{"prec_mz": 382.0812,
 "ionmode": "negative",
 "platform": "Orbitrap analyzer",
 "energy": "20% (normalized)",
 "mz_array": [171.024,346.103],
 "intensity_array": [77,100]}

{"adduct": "[M+Cl]-", "neutral_mass": "347.1115", "formula": "C14H19F2N3O3S", "fragments": "346.103 C14H18F2N3O3S-, 171.024 C6H7N2O2S-", "neutral_losses": "ClH (hydrogen chloride) to 346.103", "smiles": "O=S(C)(=O)c1ccnc(NC(=O)NCCC2CCC(F)(F)C2)c1"}
